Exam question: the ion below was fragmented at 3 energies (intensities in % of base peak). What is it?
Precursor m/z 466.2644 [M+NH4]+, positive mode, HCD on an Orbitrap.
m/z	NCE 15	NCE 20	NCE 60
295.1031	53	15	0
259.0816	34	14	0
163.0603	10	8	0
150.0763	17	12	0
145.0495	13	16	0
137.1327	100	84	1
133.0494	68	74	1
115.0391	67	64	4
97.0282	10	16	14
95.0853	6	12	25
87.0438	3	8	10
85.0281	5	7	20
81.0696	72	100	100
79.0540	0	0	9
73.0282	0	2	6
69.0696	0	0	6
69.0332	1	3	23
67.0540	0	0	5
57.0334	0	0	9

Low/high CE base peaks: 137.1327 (C10H17+) / 81.0696 (C6H9+).
1. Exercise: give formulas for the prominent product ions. 295.1031 C11H19O9+, 259.0816 C11H15O7+, 145.0495 C6H9O4+, 137.1327 C10H17+, 133.0494 C5H9O4+, 115.0391 C5H7O3+, 97.0282 C5H5O2+, 95.0853 C7H11+
2. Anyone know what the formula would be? C21H36O10
3. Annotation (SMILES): CC(C)=CCCC(C)=CCOC1OC(COC2OCC(O)(CO)C2O)C(O)C(O)C1O
